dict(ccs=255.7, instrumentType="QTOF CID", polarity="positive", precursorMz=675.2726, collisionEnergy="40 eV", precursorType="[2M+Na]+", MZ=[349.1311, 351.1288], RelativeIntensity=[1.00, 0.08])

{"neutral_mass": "326.1413", "formula": "C14H22N4O3S", "precursor_ion": "C28H44N8NaO6S2+"}
